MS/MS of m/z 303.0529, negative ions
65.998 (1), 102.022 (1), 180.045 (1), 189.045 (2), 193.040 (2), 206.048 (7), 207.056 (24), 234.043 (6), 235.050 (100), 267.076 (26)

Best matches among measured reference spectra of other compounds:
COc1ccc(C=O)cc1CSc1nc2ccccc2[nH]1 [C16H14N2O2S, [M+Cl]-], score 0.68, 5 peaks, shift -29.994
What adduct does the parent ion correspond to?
[M+Cl]-
Monoisotopic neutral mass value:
268.0848
Identify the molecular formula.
C15H12N2O3
Which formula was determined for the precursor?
C15H12ClN2O3-
Double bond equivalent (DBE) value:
11
Q: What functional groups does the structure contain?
ester; methoxy; benzene ring; pyridine
Inferred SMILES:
COC(=O)c1[nH]c(=O)c2ccccc2c1-c1ccc[nH]1
MS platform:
Orbitrap ID-X, MSn scans merged into one pseudo-MS2
Which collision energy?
NCE 15/20/40/60 merged
